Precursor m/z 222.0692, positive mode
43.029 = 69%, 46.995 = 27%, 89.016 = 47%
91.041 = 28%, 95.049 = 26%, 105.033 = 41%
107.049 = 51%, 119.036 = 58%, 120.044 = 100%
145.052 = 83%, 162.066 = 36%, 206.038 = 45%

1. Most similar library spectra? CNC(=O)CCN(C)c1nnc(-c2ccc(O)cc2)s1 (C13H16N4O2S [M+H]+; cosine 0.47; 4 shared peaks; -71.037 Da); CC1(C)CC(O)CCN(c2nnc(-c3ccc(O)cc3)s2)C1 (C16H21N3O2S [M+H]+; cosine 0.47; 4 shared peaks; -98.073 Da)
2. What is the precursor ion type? [M+H]+
3. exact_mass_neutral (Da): 221.0623
4. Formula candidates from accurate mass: C10H11N3OS (-1.6 ppm), C7H9F2N3O3 (+3.3 ppm), C5H11F4N3S (+4.3 ppm); 5 CHNOPSFCl formulas within 5 ppm
5. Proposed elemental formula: C10H11N3OS
6. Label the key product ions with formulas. 206.038 C9H8N3OS+; 162.066 C8H8N3O+; 107.049 C7H7O+; 105.033 C7H5O+; 95.049 C6H7O+; 46.995 CH3S+
7. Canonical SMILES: COc1ccccc1-c1nc(SC)n[nH]1
8. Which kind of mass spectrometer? Orbitrap ID-X
9. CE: NCE 60%
